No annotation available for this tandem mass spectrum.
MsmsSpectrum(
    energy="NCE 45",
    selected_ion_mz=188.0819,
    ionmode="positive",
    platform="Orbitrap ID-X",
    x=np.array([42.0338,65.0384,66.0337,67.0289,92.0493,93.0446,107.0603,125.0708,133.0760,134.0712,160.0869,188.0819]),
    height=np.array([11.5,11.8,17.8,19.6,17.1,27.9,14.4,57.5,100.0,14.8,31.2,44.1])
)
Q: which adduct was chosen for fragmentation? [M+H-H2O]+. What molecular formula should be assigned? C10H11N3O2. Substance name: 2,5,7-trimethylpyrazolo[1,5-a]pyrimidine-3-carboxylic acid. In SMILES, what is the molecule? Cc1cc(C)n2nc(C)c(C(=O)O)c2n1.
